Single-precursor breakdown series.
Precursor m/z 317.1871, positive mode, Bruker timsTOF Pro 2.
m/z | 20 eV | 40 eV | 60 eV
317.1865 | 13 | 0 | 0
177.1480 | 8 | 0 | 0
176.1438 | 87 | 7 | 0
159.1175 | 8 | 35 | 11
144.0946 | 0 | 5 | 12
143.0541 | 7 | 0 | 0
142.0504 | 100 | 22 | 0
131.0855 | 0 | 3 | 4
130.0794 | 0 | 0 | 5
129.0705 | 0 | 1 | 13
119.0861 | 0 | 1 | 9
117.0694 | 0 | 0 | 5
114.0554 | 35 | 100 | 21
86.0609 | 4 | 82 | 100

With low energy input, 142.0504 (C6H8NO3+) is the prominent product ion; with high energy input, 86.0609 (C4H8NO+) is.
Question: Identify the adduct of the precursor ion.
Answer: [M+H]+
Question: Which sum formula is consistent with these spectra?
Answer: C18H24N2O3
Question: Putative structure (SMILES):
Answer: Cc1ccc(C)c(C2CCCN2C(=O)CN2CCOCC2=O)c1
